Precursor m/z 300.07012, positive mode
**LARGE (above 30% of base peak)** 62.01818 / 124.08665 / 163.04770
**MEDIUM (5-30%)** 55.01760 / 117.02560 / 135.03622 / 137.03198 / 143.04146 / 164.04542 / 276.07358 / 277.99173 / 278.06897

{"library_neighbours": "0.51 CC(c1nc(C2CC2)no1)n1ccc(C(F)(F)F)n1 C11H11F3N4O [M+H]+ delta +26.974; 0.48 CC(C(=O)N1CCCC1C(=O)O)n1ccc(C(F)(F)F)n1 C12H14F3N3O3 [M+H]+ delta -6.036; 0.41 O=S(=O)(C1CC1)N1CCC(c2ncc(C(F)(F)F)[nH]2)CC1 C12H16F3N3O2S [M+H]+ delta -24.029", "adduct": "[M+H]+", "formula": "C11H8F3N5O2", "smiles": "CC(c1nc(-c2ccon2)no1)n1ccc(C(F)(F)F)n1", "instrument": "Orbitrap ID-X", "collision_energy": "NCE 30%"}
